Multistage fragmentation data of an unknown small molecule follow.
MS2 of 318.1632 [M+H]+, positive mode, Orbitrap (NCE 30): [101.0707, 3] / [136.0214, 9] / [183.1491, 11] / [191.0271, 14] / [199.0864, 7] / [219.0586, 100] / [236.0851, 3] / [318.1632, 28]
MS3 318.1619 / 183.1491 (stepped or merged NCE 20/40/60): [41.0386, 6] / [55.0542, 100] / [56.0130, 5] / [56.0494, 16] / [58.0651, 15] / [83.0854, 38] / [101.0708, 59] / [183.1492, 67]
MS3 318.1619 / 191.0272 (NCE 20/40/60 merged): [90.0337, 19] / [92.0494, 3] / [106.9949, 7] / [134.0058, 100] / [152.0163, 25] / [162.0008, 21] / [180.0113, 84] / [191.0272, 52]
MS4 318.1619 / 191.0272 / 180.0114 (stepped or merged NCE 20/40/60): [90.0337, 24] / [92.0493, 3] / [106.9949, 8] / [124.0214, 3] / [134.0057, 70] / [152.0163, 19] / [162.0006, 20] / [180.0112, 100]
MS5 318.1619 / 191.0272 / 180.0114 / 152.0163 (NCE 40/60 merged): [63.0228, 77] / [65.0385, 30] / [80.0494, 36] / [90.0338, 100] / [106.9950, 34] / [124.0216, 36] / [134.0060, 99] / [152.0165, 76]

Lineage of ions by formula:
C17H24N3OS+, minus C7H5NS gives C10H19N2O+
C17H24N3OS+, minus C8H17N gives C9H7N2OS+
formula	C17H23N3OS
smiles	O=C(NCCCNC1CCCCC1)c1nc2ccccc2s1
